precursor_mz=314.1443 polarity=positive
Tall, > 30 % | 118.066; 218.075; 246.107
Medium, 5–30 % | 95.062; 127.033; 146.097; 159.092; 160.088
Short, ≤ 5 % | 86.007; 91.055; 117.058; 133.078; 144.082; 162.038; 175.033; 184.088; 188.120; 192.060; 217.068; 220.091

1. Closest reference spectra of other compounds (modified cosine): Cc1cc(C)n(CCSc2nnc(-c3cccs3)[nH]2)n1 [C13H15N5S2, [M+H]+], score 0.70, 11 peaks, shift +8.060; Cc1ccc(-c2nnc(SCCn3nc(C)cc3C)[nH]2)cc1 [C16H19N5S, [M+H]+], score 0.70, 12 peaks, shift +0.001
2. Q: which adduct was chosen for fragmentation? [M+H]+
3. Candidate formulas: C16H19N5S (+2.9 ppm), C15H24ClN3S (-2.9 ppm), C10H21F2N5O2S (-4.4 ppm), C14H21FN3O2P (+4.7 ppm); 31 CHNOPSFCl formulas within 10 ppm
4. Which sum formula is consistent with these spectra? C16H19N5S
5. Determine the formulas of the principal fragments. 246.107 C13H16N3S+; 218.075 C11H12N3S+; 127.033 C5H7N2S+
6. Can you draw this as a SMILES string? CCn1c(SCCn2ccnc2)nnc1-c1ccc(C)cc1
7. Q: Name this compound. 4-ethyl-3-{[2-(1H-imidazol-1-yl)ethyl]sulfanyl}-5-(4-methylphenyl)-4H-1,2,4-triazole
8. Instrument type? Bruker timsTOF Pro 2
9. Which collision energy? 40 eV
10. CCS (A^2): 179.5
